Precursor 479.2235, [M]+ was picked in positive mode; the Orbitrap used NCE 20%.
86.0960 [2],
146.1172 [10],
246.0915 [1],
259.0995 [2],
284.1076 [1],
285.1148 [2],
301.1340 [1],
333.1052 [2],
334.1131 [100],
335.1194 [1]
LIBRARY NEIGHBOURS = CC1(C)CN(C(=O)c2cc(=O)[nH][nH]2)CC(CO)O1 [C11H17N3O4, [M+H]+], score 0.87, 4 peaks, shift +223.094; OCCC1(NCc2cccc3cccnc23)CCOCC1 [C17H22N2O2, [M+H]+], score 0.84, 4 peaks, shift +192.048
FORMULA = C27H33N3O3S
FRAGMENTS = 334.1131 C20H18N2OS+, 146.1172 C7H16NO2+
RDBE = 13
